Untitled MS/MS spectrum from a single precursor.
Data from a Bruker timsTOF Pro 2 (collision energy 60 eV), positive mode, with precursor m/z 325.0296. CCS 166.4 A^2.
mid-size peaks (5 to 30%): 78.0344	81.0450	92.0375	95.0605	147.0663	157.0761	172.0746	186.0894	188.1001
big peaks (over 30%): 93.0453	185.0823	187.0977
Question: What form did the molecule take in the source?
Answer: [M+H]+
Question: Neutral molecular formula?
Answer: C12H13BrN4O2
Question: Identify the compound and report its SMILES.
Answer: COC(=O)C1CCn2c(nnc2-c2cc(Br)c[nH]2)C1
